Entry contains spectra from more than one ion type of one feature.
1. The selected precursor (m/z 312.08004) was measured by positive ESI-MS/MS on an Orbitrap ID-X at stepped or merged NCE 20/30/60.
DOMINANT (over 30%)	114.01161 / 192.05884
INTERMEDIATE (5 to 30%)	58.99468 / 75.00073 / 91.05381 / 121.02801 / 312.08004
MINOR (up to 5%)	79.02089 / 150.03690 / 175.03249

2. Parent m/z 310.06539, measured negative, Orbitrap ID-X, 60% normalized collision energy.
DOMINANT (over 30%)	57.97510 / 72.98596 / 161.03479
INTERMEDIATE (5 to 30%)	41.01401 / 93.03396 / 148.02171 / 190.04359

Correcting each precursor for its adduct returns 311.0728 from 312.08004 as [M+H]+; 311.0727 from 310.06539 as [M-H]-.
formula	C16H13N3O2S
fragments	from the [M+H]+ precursor, 192.05884 C9H10N3S+, 121.02801 C7H5O2+, 114.01161 C3H4N3S+, 91.05381 C7H7+
smiles	O=C(Nc1nnc(Cc2ccccc2)s1)c1ccccc1O
